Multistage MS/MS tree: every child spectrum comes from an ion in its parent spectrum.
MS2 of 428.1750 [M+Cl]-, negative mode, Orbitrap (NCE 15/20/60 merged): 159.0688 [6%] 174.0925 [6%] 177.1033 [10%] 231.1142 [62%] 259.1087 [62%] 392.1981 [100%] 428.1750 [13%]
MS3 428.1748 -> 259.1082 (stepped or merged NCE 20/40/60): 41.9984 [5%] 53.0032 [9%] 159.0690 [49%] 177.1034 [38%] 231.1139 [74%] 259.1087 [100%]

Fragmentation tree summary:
C23H27ClN3O3- -(C9H12ClN)-> C14H15N2O3-
Question: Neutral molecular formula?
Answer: C23H27N3O3
Question: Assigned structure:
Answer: CCc1ccccc1N1CC(C(=O)Nc2ccc(CC(=O)N(C)C)cc2)CC1=O
